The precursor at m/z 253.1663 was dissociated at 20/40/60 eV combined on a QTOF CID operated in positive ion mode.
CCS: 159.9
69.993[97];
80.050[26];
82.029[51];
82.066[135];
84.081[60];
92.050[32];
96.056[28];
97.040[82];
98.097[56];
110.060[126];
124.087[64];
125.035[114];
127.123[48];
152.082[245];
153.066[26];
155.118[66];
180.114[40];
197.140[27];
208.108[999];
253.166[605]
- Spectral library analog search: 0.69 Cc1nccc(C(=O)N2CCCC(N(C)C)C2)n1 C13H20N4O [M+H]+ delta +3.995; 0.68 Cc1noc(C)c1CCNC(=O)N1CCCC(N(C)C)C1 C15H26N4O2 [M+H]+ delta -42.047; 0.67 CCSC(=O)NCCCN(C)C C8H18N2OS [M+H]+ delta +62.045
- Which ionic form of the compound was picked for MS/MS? [M+H]+
- Candidate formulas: C12H20N4O2 (+1.6 ppm), C9H21FN4O3 (-3.0 ppm), C10H25N2O3P (-5.0 ppm); 6 CHNOPSFCl formulas within 10 ppm
- Formula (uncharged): C12H20N4O2
- What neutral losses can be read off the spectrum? C2H7N (dimethylamine or ethylamine) to 208.108
- Substructure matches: amide, tertiary amine, piperidine
- Elucidated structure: CCc1nc(C(=O)N2CCCC(N(C)C)C2)no1
